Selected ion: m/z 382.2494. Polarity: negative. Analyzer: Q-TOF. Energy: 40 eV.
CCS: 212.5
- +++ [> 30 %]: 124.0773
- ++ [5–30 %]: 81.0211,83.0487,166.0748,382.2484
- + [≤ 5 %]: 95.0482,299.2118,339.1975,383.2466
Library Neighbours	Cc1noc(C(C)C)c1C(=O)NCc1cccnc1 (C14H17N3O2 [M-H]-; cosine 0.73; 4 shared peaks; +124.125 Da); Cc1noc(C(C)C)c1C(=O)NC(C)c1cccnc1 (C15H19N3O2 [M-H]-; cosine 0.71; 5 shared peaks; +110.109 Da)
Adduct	[M-H]-
Formula	C23H33N3O2
Fragments	166.0748 C8H10N2O2-, 124.0773 C7H10NO-, 81.0211 C4H3NO-
Rdbe	9
Smiles	o1nc(C)c(C(=O)NCc2ccc(CN3CC(C)CC(C)C3)cc2)c1C(C)C
Name	N-({4-[(3,5-dimethylpiperidin-1-yl)methyl]phenyl}methyl)-3-methyl-5-(propan-2-yl)-1,2-oxazole-4-carboxamide
